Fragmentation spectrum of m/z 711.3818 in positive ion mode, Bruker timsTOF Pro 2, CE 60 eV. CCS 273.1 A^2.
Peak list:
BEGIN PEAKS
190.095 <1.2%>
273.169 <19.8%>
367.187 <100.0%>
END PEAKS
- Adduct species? [2M+Na]+
- What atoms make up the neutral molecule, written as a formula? C17H24N6O2
- What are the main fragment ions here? 273.169 C13H22N4NaO+
- Double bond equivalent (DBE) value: 9
- Which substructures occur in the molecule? amide; piperidine; pyrazole
- In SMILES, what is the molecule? CC(C)N(C)c1cnn(C2CCCN(C(=O)c3cc[nH]n3)C2)c(=O)c1
